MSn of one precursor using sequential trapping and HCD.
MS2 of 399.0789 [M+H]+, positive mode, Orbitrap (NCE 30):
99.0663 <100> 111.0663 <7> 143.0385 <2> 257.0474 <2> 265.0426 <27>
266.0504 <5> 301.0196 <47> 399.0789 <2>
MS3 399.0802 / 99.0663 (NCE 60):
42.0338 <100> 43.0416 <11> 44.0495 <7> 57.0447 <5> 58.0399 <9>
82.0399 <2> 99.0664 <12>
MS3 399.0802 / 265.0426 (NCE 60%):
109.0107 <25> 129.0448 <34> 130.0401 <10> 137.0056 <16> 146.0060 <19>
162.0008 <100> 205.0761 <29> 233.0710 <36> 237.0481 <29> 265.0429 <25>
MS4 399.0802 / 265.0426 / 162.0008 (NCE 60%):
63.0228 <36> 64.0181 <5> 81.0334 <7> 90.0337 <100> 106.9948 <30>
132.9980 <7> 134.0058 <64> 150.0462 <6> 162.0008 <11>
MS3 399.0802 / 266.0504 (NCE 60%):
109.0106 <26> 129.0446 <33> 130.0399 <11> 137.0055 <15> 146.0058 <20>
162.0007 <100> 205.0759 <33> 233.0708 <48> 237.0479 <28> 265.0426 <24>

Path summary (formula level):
C18H16ClN6OS+, minus C15H9ClN2OS gives C3H7N4+
C18H16ClN6OS+, minus C3H7ClN4 gives C15H9N2OS+
{"formula": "C18H15ClN6OS", "smiles": "Cc1nnc(SCc2nc3ccccc3c(=O)n2-c2ccccc2Cl)n1N"}
